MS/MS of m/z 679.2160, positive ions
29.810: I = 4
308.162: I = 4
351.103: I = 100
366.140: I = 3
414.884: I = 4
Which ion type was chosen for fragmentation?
[2M+Na]+
Formula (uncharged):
C17H14F2N4O
Peak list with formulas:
351.103 C17H14F2N4NaO+
Instrument:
Bruker timsTOF Pro 2
Which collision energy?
60 eV
Collision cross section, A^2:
243.9
